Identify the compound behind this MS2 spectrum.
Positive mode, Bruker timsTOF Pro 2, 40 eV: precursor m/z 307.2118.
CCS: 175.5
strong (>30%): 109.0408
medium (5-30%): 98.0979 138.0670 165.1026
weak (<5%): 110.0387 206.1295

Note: [M+H]+ assumed; M = 307.2118 - 1.0073 = 306.2045 Da.
Taking C16H26N4O2 from the 14 candidates at 10 ppm (-3.4 ppm error, RDBE 6).
Major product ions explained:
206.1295 C11H16N3O+, loss of C5H11NO
165.1026 C9H13N2O+, loss of C7H14N2O
109.0408 C5H5N2O+, loss of C11H22N2O
98.0979 C6H12N+, loss of C10H15N3O2
Matched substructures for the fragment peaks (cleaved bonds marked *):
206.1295 *CN(C(=O)c1cc(C)n(*)n1)C1CCCC1
165.1026 *C(=O)c1cc(C)n(C(C)(C)C)n1
109.0408 *C(=O)c1cc(C)n(*)n1
98.0979 *CN(*)C1CCCC1
Structure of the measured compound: 2-[1-(1-tert-butyl-5-methyl-1H-pyrazol-3-yl)-N-cyclopentylformamido]acetamide, C16H26N4O2, c1c(C(=O)N(CC(N)=O)C2CCCC2)nn(C(C)(C)C)c1C.
